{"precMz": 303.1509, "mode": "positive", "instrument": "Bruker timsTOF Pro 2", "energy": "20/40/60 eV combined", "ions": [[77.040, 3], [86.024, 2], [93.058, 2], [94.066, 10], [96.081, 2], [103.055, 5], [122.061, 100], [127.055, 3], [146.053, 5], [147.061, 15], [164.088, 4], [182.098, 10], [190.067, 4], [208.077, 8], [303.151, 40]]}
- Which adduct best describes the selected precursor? [M+H]+
- What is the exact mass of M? 302.1431
- PRECURSOR_FORMULA: C17H20FN2O2+
- Which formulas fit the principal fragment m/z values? 182.098 C10H13FNO+; 147.061 C10H8F+; 94.066 C6H8N+
- Identify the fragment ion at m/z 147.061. C10H8F+
- Fragment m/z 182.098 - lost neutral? C7H7NO
- What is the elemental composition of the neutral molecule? C17H19FN2O2
- How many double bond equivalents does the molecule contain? 9
- What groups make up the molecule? amide; alcohol; benzene ring; pyrrolidine; aryl fluoride
- SMILES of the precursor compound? Cc1cc(C)c(C(=O)N2CC(O)CC2c2cccc(F)c2)[nH]1
- Identified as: 1-(3,5-dimethyl-1H-pyrrole-2-carbonyl)-5-(3-fluorophenyl)pyrrolidin-3-ol
